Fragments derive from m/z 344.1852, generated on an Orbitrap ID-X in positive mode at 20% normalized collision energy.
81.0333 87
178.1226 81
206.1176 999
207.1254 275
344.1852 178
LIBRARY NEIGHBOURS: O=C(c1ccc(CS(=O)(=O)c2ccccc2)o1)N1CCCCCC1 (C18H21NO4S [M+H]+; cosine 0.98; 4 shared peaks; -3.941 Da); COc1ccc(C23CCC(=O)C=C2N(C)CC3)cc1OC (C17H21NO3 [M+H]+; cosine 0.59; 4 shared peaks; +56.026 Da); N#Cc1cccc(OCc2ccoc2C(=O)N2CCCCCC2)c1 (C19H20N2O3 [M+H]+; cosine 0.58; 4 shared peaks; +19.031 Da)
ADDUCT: [M+H]+
NEUTRAL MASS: 343.1784
CANDIDATE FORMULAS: C12H29N3O6S (+0.6 ppm), C18H27F2NOS (-0.6 ppm), C20H25NO4 (-1.3 ppm), C14H26N5O3P (+1.7 ppm), C17H26FNO5 (-4.6 ppm); 20 CHNOPSFCl formulas within 5 ppm
FORMULA: C20H25NO4
SMILES: CCOc1ccc(OCc2ccc(C(=O)N3CCC(C)CC3)o2)cc1
